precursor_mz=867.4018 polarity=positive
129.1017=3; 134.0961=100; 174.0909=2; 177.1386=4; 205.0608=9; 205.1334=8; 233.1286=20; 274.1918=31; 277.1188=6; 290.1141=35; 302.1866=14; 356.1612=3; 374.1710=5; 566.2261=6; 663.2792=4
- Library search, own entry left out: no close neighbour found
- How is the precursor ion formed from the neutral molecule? [M+H]+
- Which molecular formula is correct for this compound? C45H54N8O10
- Label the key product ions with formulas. 134.0961 C9H12N+
- What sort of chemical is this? Peptidomimetics / Depsipeptides
- Identify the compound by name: Pristinamycin IA
- Please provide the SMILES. CCC1NC(=O)C(NC(=O)c2ncccc2O)C(C)OC(=O)C(c2ccccc2)NC(=O)C2CC(=O)CCN2C(=O)C(Cc2ccc(N(C)C)cc2)N(C)C(=O)C2CCCN2C1=O
- MS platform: Orbitrap ID-X
- Which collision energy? NCE 20%
